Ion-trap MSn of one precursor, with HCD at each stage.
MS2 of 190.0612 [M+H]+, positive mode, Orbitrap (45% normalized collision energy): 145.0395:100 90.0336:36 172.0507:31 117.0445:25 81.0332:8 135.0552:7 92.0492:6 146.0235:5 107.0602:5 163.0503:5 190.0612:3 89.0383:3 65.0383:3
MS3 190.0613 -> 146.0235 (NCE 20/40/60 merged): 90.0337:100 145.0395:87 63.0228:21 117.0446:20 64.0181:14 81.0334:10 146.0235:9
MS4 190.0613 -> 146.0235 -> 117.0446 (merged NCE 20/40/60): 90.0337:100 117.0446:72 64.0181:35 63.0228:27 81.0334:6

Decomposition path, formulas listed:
C9H8N3O2+ -(CH4N2)-> C8H4NO2+
Question: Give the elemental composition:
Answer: C9H7N3O2
Question: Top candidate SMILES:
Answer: O=C(O)c1ccccc1-n1cncn1
Question: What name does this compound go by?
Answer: 2-(1H-1,2,4-triazol-1-yl)benzoic acid
